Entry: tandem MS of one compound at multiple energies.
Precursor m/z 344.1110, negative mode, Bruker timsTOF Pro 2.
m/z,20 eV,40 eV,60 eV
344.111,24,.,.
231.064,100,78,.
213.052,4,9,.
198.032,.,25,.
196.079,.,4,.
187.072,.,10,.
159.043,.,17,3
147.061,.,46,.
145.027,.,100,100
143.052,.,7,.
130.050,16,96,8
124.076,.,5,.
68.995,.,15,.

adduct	[M-H]-
fragments	198.032 C12H6O3-; 187.072 C10H10F3-; 159.043 C8H6F3-; 147.061 C10H8F-; 145.027 C7H4F3-; 130.050 C5H8NO3-; 68.995 CF3-
formula	C16H18F3NO4
smiles	C(F)(F)(F)c1ccccc1C(C)CC(=O)N1CCOCC1C(=O)O
